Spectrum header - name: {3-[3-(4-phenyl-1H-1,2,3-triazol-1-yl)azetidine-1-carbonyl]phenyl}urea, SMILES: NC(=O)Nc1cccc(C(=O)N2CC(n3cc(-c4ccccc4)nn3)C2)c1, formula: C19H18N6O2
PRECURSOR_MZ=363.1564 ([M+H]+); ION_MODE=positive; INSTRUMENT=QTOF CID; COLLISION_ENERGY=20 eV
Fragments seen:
> 120.0451	5
> 146.0245	6
> 156.0817	8
> 163.0510	100
> 218.0936	3
> 320.1511	16
> 363.1568	16
Collision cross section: 181.7
